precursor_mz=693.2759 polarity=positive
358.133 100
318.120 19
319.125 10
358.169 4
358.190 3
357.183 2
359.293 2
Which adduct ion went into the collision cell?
[2M+Na]+
Which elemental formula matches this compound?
C17H19F2N3O2
Annotated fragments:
319.125 C17H17F2N2O2+
Q: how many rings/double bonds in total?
9
2D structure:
O=C(CCC1CCCO1)Nc1cnn(-c2ccccc2)c1C(F)F
Which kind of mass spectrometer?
Bruker timsTOF Pro 2
Collision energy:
20/40/60 eV combined
Collision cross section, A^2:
250.6
